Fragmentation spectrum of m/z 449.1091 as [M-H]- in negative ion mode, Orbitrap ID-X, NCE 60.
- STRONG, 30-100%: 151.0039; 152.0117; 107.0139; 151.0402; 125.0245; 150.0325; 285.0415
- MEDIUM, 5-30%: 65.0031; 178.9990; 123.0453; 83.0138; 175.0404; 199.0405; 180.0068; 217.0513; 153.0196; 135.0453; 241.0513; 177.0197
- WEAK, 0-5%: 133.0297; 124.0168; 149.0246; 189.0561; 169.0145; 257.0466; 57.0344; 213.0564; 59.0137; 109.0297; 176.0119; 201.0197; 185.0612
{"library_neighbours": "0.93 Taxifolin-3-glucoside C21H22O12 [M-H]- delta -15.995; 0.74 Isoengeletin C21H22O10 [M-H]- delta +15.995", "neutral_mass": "450.1162", "candidate_formulas": "C12H24FN4O11P (+0.1 ppm), C21H22O11 (+0.4 ppm), C22H26O6S2 (-1.6 ppm), C23H17ClF2N6 (-1.7 ppm); 162 CHNOPSFCl formulas within 5 ppm", "formula": "C21H22O11", "fragments": "152.0117 C7H4O4-; 151.0402 C8H7O3-; 151.0039 C7H3O4-; 125.0245 C6H5O3-; 107.0139 C6H3O2-", "class": "Flavonoids / Flavonoid glycosides", "np_class": "Shikimates and Phenylpropanoids > Flavonoids > Dihydroflavonols", "groups": "ketone; phenol; alcohol; glycoside; benzene ring", "smiles": "CC1OC(OC2C(=O)c3c(O)cc(O)cc3OC2c2ccc(O)c(O)c2)C(O)C(O)C1O", "reported_from": "Smilax glabra, Vitis vinifera and others"}
